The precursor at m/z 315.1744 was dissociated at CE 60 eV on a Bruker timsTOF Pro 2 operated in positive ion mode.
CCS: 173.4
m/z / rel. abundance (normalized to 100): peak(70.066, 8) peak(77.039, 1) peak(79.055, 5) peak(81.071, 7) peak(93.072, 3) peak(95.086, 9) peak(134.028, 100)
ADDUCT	[M+H]+
FRAGMENTS	134.028 C4H8NO2S+; 95.086 C7H11+; 70.066 C4H8N+
FORMULA	C15H26N2O3S
RDBE	4
SMILES	O=C(CN1CCCS1(=O)=O)N1CCCC1C1CCCCC1
